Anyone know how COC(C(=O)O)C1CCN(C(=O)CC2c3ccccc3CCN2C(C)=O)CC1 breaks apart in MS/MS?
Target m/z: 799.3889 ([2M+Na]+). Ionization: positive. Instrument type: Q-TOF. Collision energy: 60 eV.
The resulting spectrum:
| peak_mz | I(rel) | annotation |
| :-: | :-: | :-: |
| 164.068 | 18 | C7H11NNaO2+ |
| 174.092 | 7 | C11H12NO+ |
| 216.101 | 5 | C13H14NO2+ |
| 351.168 | 5 | C19H24N2NaO3+ |
| 411.189 | 100 | C21H28N2NaO5+ |
Ion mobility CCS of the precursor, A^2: 279.8
